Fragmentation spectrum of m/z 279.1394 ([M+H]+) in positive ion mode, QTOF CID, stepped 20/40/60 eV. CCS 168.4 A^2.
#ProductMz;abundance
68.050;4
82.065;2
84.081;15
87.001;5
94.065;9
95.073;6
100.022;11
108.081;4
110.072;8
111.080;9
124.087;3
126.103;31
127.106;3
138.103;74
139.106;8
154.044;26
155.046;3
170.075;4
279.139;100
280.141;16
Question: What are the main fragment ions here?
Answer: 154.044 C6H8N3S+; 138.103 C7H12N3+; 126.103 C6H12N3+; 111.080 C5H9N3+; 110.072 C5H8N3+; 87.001 C2H3N2S+
Question: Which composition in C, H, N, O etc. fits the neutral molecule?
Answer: C12H18N6S
Question: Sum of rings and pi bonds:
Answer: 7
Question: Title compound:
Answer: 3-cyclopropyl-N-{[4-methyl-5-(propan-2-yl)-4H-1,2,4-triazol-3-yl]methyl}-1,2,4-thiadiazol-5-amine
Question: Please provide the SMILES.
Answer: CC(C)c1nnc(CNc2nc(C3CC3)ns2)n1C
